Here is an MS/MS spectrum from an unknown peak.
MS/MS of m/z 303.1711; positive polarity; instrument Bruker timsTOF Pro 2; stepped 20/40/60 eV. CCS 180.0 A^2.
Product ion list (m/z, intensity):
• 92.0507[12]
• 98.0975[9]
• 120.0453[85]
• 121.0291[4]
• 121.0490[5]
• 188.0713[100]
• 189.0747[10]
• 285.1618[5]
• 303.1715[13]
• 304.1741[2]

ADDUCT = [M+H]+
NEUTRAL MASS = 302.1630
PRECURSOR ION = C17H23N2O3+
FRAGMENTS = 188.0713 C11H10NO2+; 120.0453 C7H6NO+; 92.0507 C6H6N+
FORMULA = C17H22N2O3
RDBE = 8
GROUPS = amide, alcohol, benzene ring
NAME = 4-cyclopropaneamido-N-[(1S,2S)-2-hydroxycyclohexyl]benzamide
SMILES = O=C(NC1CCCCC1O)c1ccc(NC(=O)C2CC2)cc1
